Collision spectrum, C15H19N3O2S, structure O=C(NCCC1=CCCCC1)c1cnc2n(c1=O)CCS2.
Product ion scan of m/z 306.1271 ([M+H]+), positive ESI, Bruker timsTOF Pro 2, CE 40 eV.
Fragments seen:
data <- data.frame(mz = c(67.054, 109.101, 113.017, 181.007, 183.003),
  intensity = c(50, 57, 40, 1000, 52))
